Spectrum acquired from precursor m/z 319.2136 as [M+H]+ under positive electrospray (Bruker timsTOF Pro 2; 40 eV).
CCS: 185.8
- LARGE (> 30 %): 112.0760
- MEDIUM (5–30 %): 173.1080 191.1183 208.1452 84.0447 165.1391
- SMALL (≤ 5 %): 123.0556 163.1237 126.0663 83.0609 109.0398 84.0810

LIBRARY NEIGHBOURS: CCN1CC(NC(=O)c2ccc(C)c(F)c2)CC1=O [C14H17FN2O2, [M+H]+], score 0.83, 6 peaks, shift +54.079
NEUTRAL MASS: 318.2056
CANDIDATE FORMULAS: C17H26N4O2 (+2.3 ppm), C16H31ClN2O2 (-3.4 ppm), C12H26F4N4O (+6.4 ppm); 13 CHNOPSFCl formulas within 10 ppm
FORMULA: C17H26N4O2
FRAGMENTS: 208.1452 C11H18N3O+, 191.1183 C11H15N2O+, 173.1080 C11H13N2+, 165.1391 C10H17N2+, 123.0556 C6H7N2O+, 112.0760 C6H10NO+, 84.0447 C4H6NO+
SMILES: CCN1CC(NC(=O)c2cn(C)nc2C2CCCCC2)CC1=O
